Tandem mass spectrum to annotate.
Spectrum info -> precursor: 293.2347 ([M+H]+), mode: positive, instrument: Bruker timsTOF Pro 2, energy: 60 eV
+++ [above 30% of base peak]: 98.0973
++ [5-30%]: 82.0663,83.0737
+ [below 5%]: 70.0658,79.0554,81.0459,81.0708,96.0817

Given [M+H]+, one obtains M = 293.2347 - 1.0073 = 292.2274 Da.
Formula: C16H28N4O, +3.8 ppm, RDBE 5 (one of 7 candidates at 10 ppm).
Interpretation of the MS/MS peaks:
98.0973 C6H12N+, loss of C10H17N3O
96.0817 C6H10N+, loss of C10H19N3O
83.0737 C5H9N+, loss of C11H20N3O
82.0663 C5H8N+, loss of C11H21N3O
These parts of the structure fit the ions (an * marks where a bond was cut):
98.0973 *C1(CC)CCCN1
96.0817 *C1(CC)CCCN1
83.0737 *CC1(*)CCCN1
82.0663 *CC1(*)CCCN1
Structure: CCC1(C(=O)Nc2cnn(CCC(C)C)c2C)CCCN1 (C16H28N4O).
Stereochemistry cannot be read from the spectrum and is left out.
